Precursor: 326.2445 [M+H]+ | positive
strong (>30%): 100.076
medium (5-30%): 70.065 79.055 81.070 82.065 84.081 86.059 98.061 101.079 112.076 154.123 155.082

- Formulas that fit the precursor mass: C17H31N3O3 (+2.1 ppm), C17H31F4N (-6.3 ppm), C10H28FN9O2 (+6.8 ppm), C17H34ClF2N (+7.5 ppm); 12 CHNOPSFCl formulas within 10 ppm
- Molecular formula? C17H31N3O3
- Major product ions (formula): 155.082 C7H11N2O2+, 100.076 C5H10NO+, 84.081 C5H10N+
- Structure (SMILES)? C1(C)CN(C(=O)NCC2(COC)CCC2)CC1N1CCOCC1
- Which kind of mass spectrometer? Bruker timsTOF Pro 2
- Energy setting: 60 eV
- CCS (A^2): 178.7
